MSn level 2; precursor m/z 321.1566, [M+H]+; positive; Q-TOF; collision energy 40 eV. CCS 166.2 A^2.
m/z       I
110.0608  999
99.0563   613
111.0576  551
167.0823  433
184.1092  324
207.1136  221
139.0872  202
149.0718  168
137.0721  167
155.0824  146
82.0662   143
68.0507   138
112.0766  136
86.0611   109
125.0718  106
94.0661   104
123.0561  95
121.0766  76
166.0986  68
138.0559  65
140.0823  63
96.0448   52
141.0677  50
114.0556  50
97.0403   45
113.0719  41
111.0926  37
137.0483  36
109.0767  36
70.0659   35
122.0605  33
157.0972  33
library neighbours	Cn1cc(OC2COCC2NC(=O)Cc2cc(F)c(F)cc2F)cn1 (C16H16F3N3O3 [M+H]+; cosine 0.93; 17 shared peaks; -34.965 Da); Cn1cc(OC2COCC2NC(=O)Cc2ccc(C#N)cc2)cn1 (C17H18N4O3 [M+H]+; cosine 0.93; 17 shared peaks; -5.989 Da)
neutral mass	320.1485
formula	C15H20N4O4
fragments	207.1136 C11H15N2O2+, 184.1092 C8H14N3O2+, 167.0823 C8H11N2O2+, 149.0718 C8H9N2O+, 139.0872 C7H11N2O+, 111.0576 C5H7N2O+, 110.0608 C6H8NO+, 99.0563 C4H7N2O+
smiles	c1(C)onc(C)c1CC(=O)NC1COCC1Oc1cnn(C)c1
